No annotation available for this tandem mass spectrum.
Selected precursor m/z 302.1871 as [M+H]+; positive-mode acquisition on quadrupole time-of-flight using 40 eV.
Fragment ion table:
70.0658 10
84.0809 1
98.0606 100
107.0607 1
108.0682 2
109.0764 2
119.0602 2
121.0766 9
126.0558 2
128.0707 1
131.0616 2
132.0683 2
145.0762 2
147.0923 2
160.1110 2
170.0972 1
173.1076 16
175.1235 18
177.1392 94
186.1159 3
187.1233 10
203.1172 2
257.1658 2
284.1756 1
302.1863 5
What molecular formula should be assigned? C17H23N3O2
Propose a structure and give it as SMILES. C1CCC(C(=O)Nc2ccccc2N2CCCCC2)NC1=O
